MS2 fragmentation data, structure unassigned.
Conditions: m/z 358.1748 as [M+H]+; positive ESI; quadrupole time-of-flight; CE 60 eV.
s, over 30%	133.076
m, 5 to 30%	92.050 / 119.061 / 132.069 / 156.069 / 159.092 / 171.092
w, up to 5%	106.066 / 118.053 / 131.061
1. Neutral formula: C17H22F3N3O2
2. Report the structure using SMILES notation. CC1CN(CC(=O)N(CC(F)(F)F)C(C)C)c2ccccc2NC1=O
